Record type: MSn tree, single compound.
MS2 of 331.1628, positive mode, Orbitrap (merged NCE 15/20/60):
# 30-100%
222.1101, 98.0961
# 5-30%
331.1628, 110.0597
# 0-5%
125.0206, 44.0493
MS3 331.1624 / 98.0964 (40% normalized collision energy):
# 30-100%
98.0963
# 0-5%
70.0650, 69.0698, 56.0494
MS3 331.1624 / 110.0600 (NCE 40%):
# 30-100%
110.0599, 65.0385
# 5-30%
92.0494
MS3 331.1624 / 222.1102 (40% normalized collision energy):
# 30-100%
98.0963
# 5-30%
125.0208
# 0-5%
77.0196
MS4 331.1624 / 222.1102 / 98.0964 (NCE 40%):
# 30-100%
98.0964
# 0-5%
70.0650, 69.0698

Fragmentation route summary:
C16H22F3N2O2+, minus C10H10F3NO2 gives C6H12N+
C16H22F3N2O2+, minus C10H14F3NO gives C6H8NO+
C16H22F3N2O2+, minus C6H7NO gives C10H15F3NO+, minus C4H3F3O gives C6H12N+
ADDUCT	[M+H]+
FORMULA	C16H21F3N2O2
SMILES	C(CC(F)(F)F)C(=O)N1CCC(COc2ncccc2C)CC1
